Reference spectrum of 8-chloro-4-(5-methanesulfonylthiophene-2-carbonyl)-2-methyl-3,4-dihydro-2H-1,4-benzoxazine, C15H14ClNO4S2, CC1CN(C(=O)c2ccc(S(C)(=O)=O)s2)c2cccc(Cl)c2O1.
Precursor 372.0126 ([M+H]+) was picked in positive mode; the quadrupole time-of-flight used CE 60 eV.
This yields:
m_z: [97.9828, 126.9853, 188.9683, 68.9801, 69.9880, 109.9833, 81.9880, 125.9772, 70.9964, 170.0002, 113.0059]
I: [999, 505, 316, 193, 177, 159, 89, 62, 53, 23, 23]
label: [null, null, "C6H5O3S2+", null, null, null, "C4H2S+", null, null, "C7H5ClNO2+", "C5H5OS+"]
Collision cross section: 183.4
